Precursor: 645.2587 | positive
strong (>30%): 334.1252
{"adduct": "[2M+Na]+", "formula": "C13H20F3NO4", "rdbe": "3", "instrument": "Bruker timsTOF Pro 2", "collision_energy": "stepped 20/40/60 eV", "ccs": "229.1"}
